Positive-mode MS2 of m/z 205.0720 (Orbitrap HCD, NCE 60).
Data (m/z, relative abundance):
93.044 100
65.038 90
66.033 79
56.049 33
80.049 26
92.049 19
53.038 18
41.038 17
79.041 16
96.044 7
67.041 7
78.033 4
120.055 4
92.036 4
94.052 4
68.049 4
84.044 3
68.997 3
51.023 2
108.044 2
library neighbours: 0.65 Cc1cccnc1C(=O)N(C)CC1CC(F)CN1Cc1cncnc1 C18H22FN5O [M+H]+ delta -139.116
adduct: [M+H]+
formula: C9H8N4O2
fragments: 80.049 C5H6N+, 79.041 C5H5N+, 78.033 C5H4N+
rdbe: 8
name: 5-methyl-2-(pyridin-3-yl)-2H-1,2,3-triazole-4-carboxylic acid
smiles: Cc1nn(-c2cccnc2)nc1C(=O)O
